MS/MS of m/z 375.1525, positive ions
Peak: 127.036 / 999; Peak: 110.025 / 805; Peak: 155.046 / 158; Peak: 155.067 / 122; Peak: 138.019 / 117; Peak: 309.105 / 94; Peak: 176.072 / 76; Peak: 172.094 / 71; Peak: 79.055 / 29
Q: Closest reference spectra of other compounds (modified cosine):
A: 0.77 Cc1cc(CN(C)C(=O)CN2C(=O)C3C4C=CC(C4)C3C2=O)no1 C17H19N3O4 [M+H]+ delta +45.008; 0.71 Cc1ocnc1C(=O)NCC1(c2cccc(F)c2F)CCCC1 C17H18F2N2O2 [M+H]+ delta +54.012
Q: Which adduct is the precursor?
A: [M+H]+
Q: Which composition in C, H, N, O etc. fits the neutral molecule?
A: C20H20F2N2O3
Q: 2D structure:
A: CC(Cc1c(F)cccc1F)NC(=O)CN1C(=O)C2C3C=CC(C3)C2C1=O
Q: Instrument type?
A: Bruker timsTOF Pro 2
Q: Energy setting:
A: 40 eV
Q: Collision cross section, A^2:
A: 181.8
